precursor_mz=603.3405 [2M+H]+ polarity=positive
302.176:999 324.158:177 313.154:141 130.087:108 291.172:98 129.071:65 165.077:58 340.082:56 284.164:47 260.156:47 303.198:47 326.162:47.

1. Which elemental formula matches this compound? C18H23NO3
2. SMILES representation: CC1(C(=O)O)CCN(C(=O)CC2CCc3ccccc3C2)C1
3. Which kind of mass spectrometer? Bruker timsTOF Pro 2
4. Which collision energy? 20/40/60 eV combined
5. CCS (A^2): 236.6
